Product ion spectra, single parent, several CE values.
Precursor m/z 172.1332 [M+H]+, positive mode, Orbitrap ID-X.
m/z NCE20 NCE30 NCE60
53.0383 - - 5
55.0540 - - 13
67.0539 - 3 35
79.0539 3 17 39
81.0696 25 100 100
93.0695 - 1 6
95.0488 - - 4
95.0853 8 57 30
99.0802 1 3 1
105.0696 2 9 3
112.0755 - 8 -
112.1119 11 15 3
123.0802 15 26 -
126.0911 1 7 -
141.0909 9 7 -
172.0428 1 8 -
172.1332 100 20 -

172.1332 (C9H18NO2+) rules the low-energy spectrum, and 81.0696 (C6H9+) rules the high-energy one.
Assign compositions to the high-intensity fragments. 123.0802 C8H11O+; 112.1119 C7H14N+; 95.0853 C7H11+; 81.0696 C6H9+; 79.0539 C6H7+; 67.0539 C5H7+; 55.0540 C4H7+. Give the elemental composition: C9H17NO2. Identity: 2-[1-(methylamino)cyclohexyl]acetic acid. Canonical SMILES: CNC1(CC(=O)O)CCCCC1.
